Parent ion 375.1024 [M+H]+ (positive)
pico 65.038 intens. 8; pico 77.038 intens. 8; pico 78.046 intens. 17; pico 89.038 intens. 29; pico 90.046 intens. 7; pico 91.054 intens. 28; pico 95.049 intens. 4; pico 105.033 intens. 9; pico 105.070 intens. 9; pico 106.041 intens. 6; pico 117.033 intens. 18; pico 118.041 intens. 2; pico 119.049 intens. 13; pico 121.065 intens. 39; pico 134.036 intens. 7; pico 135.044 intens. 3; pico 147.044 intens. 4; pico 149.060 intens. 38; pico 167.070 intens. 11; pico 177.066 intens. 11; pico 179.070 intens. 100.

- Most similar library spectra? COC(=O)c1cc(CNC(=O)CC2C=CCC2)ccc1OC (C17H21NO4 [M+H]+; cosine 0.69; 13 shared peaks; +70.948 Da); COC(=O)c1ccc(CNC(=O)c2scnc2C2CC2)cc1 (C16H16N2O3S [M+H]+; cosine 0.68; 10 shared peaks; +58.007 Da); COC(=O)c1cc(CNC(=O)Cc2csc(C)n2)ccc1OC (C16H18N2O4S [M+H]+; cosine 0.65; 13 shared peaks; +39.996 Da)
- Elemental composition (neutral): C18H18N2O5S
- Ion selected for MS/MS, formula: C18H19N2O5S+
- Formula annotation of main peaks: 179.070 C10H11O3+, 149.060 C9H9O2+, 121.065 C8H9O+, 91.054 C7H7+, 89.038 C7H5+
- Compute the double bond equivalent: 11
- Best-matching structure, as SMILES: COC(=O)c1ccc(OC)c(CN2C=NS(=O)(=O)c3ccc(C)cc32)c1
- MS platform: Orbitrap ID-X, MSn scans merged into one pseudo-MS2
- CE: stepped or merged NCE 15/20/40/60
